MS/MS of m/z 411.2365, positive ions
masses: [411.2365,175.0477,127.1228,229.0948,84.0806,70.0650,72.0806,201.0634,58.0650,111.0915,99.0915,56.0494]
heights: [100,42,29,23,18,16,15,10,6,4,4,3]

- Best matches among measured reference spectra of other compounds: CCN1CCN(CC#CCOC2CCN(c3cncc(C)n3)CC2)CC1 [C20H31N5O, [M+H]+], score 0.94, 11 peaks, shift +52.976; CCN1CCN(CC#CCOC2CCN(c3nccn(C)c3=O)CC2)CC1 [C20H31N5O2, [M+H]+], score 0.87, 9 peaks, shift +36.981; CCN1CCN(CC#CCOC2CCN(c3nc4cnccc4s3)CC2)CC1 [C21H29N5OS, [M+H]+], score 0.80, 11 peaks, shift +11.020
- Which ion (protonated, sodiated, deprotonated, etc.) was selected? [M+H]+
- Write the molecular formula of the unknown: C21H29F3N4O
- Fragmentation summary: 229.0948 C11H12F3N2+, 175.0477 C7H6F3N2+, 127.1228 C7H15N2+, 84.0806 C5H10N+, 70.0650 C4H8N+
- Functional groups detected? tertiary amine; pyridine; piperidine; piperazine; trifluoromethyl; alkyne
- Which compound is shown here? 1-ethyl-4-[4-({1-[4-(trifluoromethyl)pyridin-2-yl]piperidin-4-yl}oxy)but-2-yn-1-yl]piperazine
- What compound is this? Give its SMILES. CCN1CCN(CC#CCOC2CCN(c3cc(C(F)(F)F)ccn3)CC2)CC1
- Which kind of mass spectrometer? Orbitrap ID-X
- CE: stepped or merged NCE 20/45/60
